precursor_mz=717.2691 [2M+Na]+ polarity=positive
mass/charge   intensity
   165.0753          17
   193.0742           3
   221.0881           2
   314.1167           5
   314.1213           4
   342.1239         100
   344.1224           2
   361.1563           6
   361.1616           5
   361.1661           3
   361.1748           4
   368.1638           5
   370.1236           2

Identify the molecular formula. C16H18FN5O3. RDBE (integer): 10. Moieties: ester; amide; methoxy; benzene ring; piperidine; aryl fluoride. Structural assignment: N1(C(=O)Cn2nnc(-c3cccc(F)c3)n2)CCC(C(=O)OC)CC1. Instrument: Bruker timsTOF Pro 2. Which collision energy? 60 eV. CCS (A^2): 258.1.
